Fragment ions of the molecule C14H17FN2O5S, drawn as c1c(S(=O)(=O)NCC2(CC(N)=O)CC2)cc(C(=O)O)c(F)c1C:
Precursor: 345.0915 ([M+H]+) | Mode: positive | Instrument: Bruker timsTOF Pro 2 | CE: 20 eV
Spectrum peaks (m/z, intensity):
abundant (over 30%): 112.0761 [C6H10NO+], 216.9969 [C8H6FO4S+], 310.0546 [C14H13FNO4S+], 328.0655 [C14H15FNO5S+]. less abundant (5 to 30%): 153.0349 [C8H6FO2+], 181.0410.
